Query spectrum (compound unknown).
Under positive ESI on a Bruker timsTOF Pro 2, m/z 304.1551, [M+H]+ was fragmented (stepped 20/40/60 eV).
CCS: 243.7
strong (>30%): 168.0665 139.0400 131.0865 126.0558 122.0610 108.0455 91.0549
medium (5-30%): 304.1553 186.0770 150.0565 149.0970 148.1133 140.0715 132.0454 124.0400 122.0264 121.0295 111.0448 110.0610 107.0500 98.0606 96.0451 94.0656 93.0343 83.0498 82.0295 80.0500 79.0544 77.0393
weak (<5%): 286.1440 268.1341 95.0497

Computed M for [M+H]+: 304.1551 - 1.0073 = 303.1478
Got 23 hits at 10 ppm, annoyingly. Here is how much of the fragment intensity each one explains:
C10H21N7O2S +0.3 ppm, 98%
C17H21NO4 +2.5 ppm, 98%
C11H22N5O3P +5.9 ppm, 98%
Coverage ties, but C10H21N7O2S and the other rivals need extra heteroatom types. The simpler C17H21NO4 is right (+2.5 ppm; RDBE 8).
Consistent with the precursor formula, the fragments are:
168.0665 C8H10NO3+, loss of C9H12O
139.0400 C7H7O3+, loss of C10H15NO
131.0865 C10H11+, loss of C7H11NO4
126.0558 C6H8NO2+, loss of C11H14O2
122.0610 C7H8NO+, loss of C10H14O3
108.0455 C6H6NO+, loss of C11H16O3
91.0549 C7H7+, loss of C10H15NO4; benzyl/tropylium
Substructures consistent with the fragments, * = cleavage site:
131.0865 *CC(C)C(*)c1ccccc1
91.0549 *C(*)c1ccccc1
Assigned: (1R,2S,3R)-5-(3-methyl-2-phenylazetidine-1-carbonyl)cyclohex-4-ene-1,2,3-triol / C17H21NO4 / C(=O)(C1=CC(O)C(O)C(O)C1)N1CC(C)C1c1ccccc1
